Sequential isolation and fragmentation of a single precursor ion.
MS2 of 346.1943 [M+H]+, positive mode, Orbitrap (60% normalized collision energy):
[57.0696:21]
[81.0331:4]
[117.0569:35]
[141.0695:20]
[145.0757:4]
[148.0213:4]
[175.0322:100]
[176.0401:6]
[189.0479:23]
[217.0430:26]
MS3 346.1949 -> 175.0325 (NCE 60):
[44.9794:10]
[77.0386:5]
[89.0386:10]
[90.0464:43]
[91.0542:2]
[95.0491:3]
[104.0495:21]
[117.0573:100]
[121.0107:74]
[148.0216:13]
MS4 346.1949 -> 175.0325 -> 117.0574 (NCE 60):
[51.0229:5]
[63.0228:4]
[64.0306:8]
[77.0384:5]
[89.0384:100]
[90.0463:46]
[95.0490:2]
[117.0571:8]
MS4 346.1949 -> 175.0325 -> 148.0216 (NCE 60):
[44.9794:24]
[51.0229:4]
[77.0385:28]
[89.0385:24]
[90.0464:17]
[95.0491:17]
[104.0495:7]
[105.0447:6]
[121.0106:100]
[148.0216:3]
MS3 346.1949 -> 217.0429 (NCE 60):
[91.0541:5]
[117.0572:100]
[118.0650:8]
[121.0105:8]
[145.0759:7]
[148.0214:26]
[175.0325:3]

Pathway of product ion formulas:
C19H28N3OS+ -(C10H21NO)-> C9H7N2S+ -(CHN)-> C8H6NS+
C19H28N3OS+ -(C8H19N)-> C11H9N2OS+
Formula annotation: C19H27N3OS. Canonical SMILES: CC(C)(C)CC(C)(C)NC(=O)CSc1ncc(-c2ccccc2)[nH]1.
